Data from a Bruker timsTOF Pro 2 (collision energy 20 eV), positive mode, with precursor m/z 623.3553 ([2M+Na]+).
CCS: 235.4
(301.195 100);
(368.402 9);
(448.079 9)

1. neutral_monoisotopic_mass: 300.1838
2. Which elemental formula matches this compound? C18H24N2O2
